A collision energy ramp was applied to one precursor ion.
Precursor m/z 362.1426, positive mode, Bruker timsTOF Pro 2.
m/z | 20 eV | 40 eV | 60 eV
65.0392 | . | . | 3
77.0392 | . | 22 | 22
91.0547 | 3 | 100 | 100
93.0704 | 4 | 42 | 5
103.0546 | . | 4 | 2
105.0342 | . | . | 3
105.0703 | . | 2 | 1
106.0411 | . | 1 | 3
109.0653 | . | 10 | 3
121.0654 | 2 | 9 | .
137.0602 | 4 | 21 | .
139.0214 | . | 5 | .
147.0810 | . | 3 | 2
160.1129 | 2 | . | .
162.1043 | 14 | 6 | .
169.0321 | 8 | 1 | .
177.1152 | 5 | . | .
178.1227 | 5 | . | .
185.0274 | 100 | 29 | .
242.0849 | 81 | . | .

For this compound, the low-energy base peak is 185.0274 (C8H9O3S+) and the high-energy base peak is 91.0547 (C7H7+).
{"adduct": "[M+H]+", "fragments": "242.0849 C11H16NO3S+; 185.0274 C8H9O3S+; 162.1043 C11H14O+; 93.0704 C7H9+; 91.0547 C7H7+; 77.0392 C6H5+", "formula": "C19H23NO4S", "smiles": "COc1ccc(C)cc1S(=O)(=O)N1CC(C)OCC1c1ccccc1"}
